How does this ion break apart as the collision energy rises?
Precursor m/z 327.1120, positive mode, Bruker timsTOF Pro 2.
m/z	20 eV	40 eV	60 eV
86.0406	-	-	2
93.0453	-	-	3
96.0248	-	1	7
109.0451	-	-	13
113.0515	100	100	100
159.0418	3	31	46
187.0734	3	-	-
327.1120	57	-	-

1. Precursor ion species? [M+H]+
2. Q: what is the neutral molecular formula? C16H14F4N2O
3. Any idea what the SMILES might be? c1cc(NC(=O)C(CC)c2cccc(C(F)(F)F)c2)c(F)cn1
4. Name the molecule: N-(3-fluoropyridin-4-yl)-2-[3-(trifluoromethyl)phenyl]butanamide
